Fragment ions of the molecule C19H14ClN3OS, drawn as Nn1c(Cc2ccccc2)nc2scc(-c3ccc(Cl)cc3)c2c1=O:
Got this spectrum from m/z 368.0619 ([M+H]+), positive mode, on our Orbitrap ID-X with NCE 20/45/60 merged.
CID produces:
mz,intensity
368.061,100
316.066,42
351.035,28
315.058,14
132.044,11
91.054,8
262.008,8
352.043,7
339.048,6
287.064,4
117.057,3
338.040,3
